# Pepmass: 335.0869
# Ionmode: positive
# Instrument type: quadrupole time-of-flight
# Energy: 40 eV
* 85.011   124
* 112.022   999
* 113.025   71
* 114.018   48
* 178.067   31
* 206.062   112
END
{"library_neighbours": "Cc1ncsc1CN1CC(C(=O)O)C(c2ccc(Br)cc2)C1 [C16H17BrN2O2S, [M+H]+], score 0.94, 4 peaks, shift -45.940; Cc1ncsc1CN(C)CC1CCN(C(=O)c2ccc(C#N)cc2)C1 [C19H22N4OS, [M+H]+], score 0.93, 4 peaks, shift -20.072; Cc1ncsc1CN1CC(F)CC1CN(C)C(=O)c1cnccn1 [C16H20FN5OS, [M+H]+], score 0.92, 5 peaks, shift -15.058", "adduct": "[M+H]+", "formula": "C16H15FN2O3S", "fragments": "206.062 C11H9FNO2+, 178.067 C10H9FNO+, 112.022 C5H6NS+", "smiles": "Cc1ncsc1COC(=O)c1cc(N2CCCC2=O)ccc1F"}
